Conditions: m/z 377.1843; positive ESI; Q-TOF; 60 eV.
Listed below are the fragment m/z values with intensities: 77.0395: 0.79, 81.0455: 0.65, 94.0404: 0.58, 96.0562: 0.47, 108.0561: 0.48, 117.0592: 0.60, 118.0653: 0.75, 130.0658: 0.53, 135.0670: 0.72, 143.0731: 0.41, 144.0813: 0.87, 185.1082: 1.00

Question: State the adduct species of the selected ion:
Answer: [M+H]+
Question: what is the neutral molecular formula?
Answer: C19H20N8O
Question: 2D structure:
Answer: Cc1nn(-c2ccccc2)c(C)c1C1COCCN1c1nccn2nnnc12
